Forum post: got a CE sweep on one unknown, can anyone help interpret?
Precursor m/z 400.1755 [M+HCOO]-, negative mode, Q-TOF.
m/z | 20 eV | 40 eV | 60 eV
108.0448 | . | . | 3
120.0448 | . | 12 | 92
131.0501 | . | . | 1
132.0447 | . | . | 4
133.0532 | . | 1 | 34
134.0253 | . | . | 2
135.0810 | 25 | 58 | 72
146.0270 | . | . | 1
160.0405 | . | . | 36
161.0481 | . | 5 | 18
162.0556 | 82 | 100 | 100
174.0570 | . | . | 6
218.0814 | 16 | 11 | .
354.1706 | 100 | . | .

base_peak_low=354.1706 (C21H24NO4-); base_peak_high=162.0556 (C9H8NO2-)
1. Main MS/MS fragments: 354.1706 C21H24NO4-, 218.0814 C12H12NO3-, 162.0556 C9H8NO2-, 161.0481 C9H7NO2-, 160.0405 C9H6NO2-, 135.0810 C9H11O-, 133.0532 C8H7NO-, 120.0448 C7H6NO-
2. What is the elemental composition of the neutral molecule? C21H25NO4
3. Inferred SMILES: CC(C)c1ccccc1OCC(O)COc1ccc2c(c1)NC(=O)CC2
